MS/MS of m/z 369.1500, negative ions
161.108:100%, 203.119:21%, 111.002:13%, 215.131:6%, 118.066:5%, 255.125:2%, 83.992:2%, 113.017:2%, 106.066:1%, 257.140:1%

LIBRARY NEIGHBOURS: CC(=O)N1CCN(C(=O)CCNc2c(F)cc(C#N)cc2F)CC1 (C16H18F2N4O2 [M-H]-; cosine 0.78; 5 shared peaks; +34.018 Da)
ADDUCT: [M-H]-
FORMULA: C18H22N6OS
PRECURSOR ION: C18H21N6OS-
SMILES: Cc1cn2nc(NCCC(=O)N3CCN(c4ccccc4)CC3)sc2n1
NAME: 3-({6-methylimidazo[2,1-b][1,3,4]thiadiazol-2-yl}amino)-1-(4-phenylpiperazin-1-yl)propan-1-one
INSTRUMENT: Bruker timsTOF Pro 2
COLLISION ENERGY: 40 eV
CCS: 191.6
